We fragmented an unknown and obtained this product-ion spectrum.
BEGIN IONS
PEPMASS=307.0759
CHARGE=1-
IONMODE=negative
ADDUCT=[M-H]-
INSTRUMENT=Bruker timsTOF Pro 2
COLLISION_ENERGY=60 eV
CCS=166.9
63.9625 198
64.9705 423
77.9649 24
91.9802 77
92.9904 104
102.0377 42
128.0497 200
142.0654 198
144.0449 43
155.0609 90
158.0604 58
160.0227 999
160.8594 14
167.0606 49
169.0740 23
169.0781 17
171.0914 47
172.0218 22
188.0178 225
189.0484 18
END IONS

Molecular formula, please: C14H16N2O4S
Please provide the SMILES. Cc1ccc2cccnc2c1S(=O)(=O)N(C)CCC(=O)O
Assigned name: 3-(N-methyl-7-methylquinoline-8-sulfonamido)propanoic acid
